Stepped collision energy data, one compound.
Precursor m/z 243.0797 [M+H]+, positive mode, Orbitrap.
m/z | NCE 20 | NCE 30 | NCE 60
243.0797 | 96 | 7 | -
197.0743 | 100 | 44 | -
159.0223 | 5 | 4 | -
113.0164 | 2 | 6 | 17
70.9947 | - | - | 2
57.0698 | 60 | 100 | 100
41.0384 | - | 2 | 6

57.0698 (C4H9+) becomes the base peak at high energy, while 197.0743 (C9H13N2OS+) holds that role at low energy.
Peak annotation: 197.0743 C9H13N2OS+; 113.0164 C4H5N2S+; 57.0698 C4H9+. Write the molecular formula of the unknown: C10H14N2O3S. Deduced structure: OC(=O)Cc1csc(NC(=O)C(C)(C)C)n1.
